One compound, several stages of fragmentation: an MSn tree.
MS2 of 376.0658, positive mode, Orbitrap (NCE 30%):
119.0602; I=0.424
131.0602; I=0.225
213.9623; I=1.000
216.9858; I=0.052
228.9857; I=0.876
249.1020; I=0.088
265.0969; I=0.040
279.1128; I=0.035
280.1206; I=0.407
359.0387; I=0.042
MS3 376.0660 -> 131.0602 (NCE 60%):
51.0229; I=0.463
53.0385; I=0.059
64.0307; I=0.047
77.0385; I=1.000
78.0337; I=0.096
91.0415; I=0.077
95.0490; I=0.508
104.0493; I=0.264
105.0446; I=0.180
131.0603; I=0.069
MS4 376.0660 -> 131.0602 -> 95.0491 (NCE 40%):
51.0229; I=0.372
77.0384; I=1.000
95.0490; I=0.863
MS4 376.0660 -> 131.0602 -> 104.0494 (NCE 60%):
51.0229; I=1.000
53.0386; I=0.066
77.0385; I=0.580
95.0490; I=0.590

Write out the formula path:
C17H19BrN3O2+ -(C9H12BrNO2)-> C8H7N2+ -(CHN)-> C7H6N+
Adduct	[M+H]+
Formula	C17H18BrN3O2
Smiles	COc1cc(Br)cc(CNCc2nc3ccccc3[nH]2)c1OC
